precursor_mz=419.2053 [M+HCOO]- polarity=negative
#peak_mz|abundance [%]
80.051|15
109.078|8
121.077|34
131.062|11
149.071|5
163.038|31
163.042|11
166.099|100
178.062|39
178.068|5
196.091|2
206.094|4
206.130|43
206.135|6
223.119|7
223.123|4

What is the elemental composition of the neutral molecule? C18H26N6O3. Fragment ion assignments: 223.119 C10H15N4O2-, 206.130 C11H16N3O-, 178.062 C8H8N3O2-, 166.099 C8H12N3O-, 131.062 C8H7N2-, 121.077 C7H9N2-, 109.078 C6H9N2-, 80.051 C5H6N-. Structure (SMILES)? Cn1c(N2CCC(NC(=O)CCc3cn(C)nc3C)C2)cc(=O)n(C)c1=O. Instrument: Bruker timsTOF Pro 2. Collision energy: 60 eV. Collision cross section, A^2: 199.5.
